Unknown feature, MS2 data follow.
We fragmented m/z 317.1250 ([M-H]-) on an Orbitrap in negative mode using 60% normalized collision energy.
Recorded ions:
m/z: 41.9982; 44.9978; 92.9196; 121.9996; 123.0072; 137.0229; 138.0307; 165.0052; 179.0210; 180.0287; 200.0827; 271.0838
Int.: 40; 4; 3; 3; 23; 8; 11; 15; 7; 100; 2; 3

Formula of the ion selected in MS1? C15H17N4O4-
What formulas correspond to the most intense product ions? 180.0287 C6H4N4O3-; 138.0307 C5H4N3O2-; 137.0229 C5H3N3O2-; 123.0072 C4HN3O2-; 41.9982 CNO-
Note: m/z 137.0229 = C5H3N3O2-
Identify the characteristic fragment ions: 41.9982 = cyanate
Molecular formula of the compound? C15H18N4O4
Which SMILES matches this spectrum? CCOC(=O)N(C)c1c(N)n(Cc2ccccc2)c(=O)[nH]c1=O
